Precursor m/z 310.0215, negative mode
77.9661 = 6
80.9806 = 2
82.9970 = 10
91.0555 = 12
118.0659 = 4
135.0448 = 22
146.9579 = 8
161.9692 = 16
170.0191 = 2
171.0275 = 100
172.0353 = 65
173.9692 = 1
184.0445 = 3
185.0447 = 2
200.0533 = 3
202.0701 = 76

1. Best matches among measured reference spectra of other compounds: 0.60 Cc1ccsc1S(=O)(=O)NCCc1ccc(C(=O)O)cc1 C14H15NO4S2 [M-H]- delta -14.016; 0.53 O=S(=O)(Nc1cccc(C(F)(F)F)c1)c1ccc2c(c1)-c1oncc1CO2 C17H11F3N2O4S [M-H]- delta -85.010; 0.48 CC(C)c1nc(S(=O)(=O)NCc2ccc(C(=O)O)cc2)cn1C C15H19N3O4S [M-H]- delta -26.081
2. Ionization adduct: [M-H]-
3. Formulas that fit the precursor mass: C13H13NO4S2 (+0.6 ppm), C14H6FN5OS (+3.4 ppm), C14H9N5S2 (-3.7 ppm), C11H12F3NO2S2 (+8.4 ppm); 66 CHNOPSFCl formulas within 10 ppm
4. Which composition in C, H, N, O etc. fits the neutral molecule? C13H13NO4S2
5. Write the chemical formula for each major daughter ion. 161.9692 C4H4NO2S2-; 135.0448 C8H7O2-; 91.0555 C7H7-
6. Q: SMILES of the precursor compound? c1c(CCNS(=O)(=O)c2cccs2)cccc1C(=O)O
7. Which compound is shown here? 3-[2-(thiophene-2-sulfonamido)ethyl]benzoic acid
8. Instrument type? Bruker timsTOF Pro 2
9. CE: 40 eV
10. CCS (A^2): 162.9
